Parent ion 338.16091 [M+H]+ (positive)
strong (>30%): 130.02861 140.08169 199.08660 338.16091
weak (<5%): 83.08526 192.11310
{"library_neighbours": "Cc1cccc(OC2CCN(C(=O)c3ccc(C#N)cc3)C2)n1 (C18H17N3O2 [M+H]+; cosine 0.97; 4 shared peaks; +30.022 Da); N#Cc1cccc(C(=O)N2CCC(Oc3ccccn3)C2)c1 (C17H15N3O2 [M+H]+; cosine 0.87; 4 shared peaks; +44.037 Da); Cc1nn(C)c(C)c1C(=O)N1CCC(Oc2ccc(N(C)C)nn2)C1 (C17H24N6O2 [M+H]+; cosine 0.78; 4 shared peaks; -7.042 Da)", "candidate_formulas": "C18H19N5O2 (-0.7 ppm), C9H21FN9O2P (-1.0 ppm), C10H21ClFN9O (-1.6 ppm), C12H24ClF4N3O (-2.3 ppm); 18 CHNOPSFCl formulas within 5 ppm", "formula": "C18H19N5O2", "smiles": "CN(C)c1ccc(OC2CCN(C(=O)c3cccc(C#N)c3)C2)nn1", "instrument": "Orbitrap ID-X", "collision_energy": "NCE 20"}
